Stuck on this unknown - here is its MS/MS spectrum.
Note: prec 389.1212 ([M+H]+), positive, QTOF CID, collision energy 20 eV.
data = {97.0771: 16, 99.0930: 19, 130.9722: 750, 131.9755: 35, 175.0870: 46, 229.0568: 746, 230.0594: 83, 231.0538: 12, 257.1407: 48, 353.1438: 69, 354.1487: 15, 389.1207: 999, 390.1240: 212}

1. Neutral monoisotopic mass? 388.1125
2. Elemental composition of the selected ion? C19H22ClN4OS+
3. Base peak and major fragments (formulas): 353.1438 C19H21N4OS+, 229.0568 C10H14ClN2S+, 175.0870 C10H11N2O+, 130.9722 C5H4ClS+
4. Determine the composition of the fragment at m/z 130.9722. C5H4ClS+
5. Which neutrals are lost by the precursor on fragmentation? ClH (hydrogen chloride) to 353.1438
6. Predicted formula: C19H21ClN4OS
7. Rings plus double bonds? 11
8. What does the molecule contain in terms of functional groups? tertiary amine; benzene ring; piperazine; thiophene; pyrimidine; aryl chloride
9. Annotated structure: Cn1c(CN2CCN(Cc3ccc(Cl)s3)CC2)nc2ccccc2c1=O
